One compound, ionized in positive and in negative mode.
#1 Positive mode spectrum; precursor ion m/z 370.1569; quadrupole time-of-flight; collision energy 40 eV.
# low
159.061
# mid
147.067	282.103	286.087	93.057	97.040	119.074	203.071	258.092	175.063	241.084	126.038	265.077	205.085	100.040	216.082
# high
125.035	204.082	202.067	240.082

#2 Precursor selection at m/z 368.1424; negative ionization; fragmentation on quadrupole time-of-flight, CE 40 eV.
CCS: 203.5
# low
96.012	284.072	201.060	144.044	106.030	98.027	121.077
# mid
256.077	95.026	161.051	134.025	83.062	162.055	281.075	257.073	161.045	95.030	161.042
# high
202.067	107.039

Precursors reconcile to 369.1496 from 370.1569 as [M+H]+, 369.1497 from 368.1424 as [M-H]-.
Based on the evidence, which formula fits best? C20H20FN3O3
Fragmentation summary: from the [M+H]+ precursor, 240.082 C15H11FNO+; 204.082 C12H11FNO+; 202.067 C12H9FNO+; 147.067 C9H9NO+; 125.035 C5H5N2O2+
Structure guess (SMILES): CC(C)c1noc(CCC(=O)Nc2ccc(Oc3cccc(F)c3)cc2)n1
